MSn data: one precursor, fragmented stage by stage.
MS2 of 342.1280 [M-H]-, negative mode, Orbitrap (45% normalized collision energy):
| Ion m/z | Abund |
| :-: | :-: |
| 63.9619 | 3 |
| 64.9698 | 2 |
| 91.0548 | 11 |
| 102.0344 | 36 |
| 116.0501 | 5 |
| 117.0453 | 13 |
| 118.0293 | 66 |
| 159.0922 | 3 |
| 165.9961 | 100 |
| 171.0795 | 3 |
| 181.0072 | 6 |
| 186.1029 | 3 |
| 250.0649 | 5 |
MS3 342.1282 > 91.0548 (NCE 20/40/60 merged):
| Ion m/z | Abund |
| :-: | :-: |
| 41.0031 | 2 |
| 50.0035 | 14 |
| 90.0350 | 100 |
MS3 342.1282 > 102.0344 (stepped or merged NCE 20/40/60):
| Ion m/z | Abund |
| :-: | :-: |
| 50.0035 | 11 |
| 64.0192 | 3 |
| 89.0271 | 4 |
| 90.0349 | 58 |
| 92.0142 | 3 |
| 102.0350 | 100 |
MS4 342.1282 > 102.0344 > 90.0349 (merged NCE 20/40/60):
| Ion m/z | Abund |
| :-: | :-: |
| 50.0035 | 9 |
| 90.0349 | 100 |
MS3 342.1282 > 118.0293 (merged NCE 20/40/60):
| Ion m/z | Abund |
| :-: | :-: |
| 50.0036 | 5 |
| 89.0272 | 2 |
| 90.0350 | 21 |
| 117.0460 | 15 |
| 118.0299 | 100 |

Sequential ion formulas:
C18H20N3O2S- -(C11H13N3O2S)-> C7H7-
C18H20N3O2S- -(C11H16N2O2S)-> C7H4N- -(C)-> C6H4N-
{"formula": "C18H21N3O2S", "smiles": "CN(C)CC(Cc1ccccc1)NS(=O)(=O)c1ccc(C#N)cc1"}
